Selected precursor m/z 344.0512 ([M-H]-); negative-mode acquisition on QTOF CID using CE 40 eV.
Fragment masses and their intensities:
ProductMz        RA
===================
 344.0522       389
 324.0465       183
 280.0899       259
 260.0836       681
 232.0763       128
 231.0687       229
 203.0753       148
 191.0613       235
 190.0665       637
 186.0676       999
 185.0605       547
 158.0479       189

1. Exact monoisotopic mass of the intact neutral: 345.0583
2. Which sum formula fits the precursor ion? C16H11FN3O3S-
3. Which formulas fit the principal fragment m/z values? 324.0465 C16H10N3O3S-, 186.0676 C10H8N3O-
4. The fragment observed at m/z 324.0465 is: C16H10N3O3S-
5. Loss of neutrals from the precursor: FH (hydrogen fluoride) to 324.0465
6. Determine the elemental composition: C16H12FN3O3S
7. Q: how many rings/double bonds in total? 12
8. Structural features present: aniline nitrogen; sulfonamide; benzene ring; aryl fluoride
9. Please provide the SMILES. c1cc(NS(=O)(=O)c2ccccc2F)cc(-c2ccc(=O)[nH]n2)c1
